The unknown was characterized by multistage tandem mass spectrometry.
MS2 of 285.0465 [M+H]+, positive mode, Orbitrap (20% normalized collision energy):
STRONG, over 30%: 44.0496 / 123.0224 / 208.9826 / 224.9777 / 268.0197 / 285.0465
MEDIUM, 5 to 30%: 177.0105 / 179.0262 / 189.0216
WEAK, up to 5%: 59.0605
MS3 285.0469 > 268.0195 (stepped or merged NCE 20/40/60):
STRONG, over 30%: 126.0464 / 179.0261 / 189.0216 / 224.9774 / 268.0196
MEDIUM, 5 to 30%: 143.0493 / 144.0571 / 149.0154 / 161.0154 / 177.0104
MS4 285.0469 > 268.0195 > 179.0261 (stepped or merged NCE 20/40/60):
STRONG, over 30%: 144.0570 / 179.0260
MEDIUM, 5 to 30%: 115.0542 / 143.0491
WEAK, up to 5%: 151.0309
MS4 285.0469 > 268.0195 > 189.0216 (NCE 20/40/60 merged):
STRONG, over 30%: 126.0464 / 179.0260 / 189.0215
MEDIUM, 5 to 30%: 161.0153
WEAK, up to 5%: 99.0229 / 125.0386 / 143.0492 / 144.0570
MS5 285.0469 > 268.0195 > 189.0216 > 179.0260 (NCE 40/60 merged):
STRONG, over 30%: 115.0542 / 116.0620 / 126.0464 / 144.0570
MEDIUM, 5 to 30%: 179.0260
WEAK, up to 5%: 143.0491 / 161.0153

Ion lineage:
C12H14ClN2O2S+ -(H3N)-> C12H11ClNO2S+
1. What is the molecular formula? C12H13ClN2O2S
2. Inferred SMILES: NCCNS(=O)(=O)c1cccc2c(Cl)cccc12
